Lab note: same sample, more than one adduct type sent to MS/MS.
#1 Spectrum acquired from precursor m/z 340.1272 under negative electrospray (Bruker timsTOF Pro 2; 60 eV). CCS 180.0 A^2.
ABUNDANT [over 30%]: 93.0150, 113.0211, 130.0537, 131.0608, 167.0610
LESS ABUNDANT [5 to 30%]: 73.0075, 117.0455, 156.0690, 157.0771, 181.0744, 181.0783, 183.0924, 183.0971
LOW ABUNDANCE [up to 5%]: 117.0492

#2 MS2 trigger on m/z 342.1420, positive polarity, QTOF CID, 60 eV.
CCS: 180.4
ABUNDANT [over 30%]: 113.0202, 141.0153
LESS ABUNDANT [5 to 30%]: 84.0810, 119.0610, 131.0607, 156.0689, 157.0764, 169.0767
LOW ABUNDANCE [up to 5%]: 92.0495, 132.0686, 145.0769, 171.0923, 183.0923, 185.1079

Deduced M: 341.1345 from 340.1272 as [M-H]-; 341.1347 from 342.1420 as [M+H]+.
FORMULA: C19H17F2N3O
FRAGMENTS: from the [M+H]+ precursor, 157.0764 C10H9N2+, 141.0153 C7H3F2O+, 131.0607 C8H7N2+, 113.0202 C6H3F2+, 84.0810 C5H10N+
NAME: 2-[1-(3,4-difluorobenzoyl)piperidin-2-yl]-1H-1,3-benzodiazole
SMILES: c1(C2CCCCN2C(=O)c2ccc(F)c(F)c2)nc2ccccc2[nH]1
